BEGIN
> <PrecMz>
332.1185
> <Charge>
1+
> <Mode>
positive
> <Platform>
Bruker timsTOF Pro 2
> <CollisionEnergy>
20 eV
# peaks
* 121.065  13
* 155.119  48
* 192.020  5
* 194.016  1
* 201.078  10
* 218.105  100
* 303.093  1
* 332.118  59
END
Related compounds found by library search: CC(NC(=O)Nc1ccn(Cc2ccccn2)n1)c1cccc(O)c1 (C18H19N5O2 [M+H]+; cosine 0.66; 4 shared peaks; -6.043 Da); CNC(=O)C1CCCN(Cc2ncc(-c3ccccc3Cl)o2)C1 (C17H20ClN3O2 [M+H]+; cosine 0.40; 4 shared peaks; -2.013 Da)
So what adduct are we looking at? [M+H]+
Deduce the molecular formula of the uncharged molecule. C15H17N5O2S
Structure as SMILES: c1cc(S(C)(=O)=O)c(C)cc1CNc1ccc2nnc(C)n2n1
